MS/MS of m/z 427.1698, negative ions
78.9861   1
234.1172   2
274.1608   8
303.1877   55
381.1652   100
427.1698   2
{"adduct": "[M+HCOO]-", "formula": "C19H27FN2O3S", "rdbe": "7", "smiles": "CS(=O)(=O)N1CCCC(C(=O)NC(c2ccc(F)cc2)C2CCCC2)C1", "name": "N-[cyclopentyl(4-fluorophenyl)methyl]-1-methanesulfonylpiperidine-3-carboxamide", "instrument": "Bruker timsTOF Pro 2", "collision_energy": "20/40/60 eV combined", "ccs": "199.9"}
